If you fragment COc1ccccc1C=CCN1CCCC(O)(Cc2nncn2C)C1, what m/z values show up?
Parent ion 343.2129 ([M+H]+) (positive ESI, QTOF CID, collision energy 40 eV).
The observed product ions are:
147.0807[999] = C10H11O+
132.0575[110] = C7H6N3+
131.0497[26] = C9H7O+
119.0862[88] = C9H11+
117.0705[147] = C9H9+
115.0544[112] = C9H7+
107.0496[82] = C7H7O+
104.0620[22] = C8H8+
91.0548[454] = C7H7+
Ion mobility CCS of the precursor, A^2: 187.0
